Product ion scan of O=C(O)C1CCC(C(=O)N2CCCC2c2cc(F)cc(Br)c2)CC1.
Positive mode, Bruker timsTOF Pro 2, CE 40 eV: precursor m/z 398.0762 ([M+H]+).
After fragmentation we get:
352.071 (100)(C17H20BrFNO+) 269.993 (44)(C11H10BrFNO+) 244.013 (12)(C10H12BrFN+) 226.987 (86)(C10H9BrF+) 191.075 (12)(C11H10FNO+) 148.069 (84)(C10H9F+) 147.061 (87)(C10H8F+) 81.070 (18)(C6H9+)
CCS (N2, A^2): 183.9
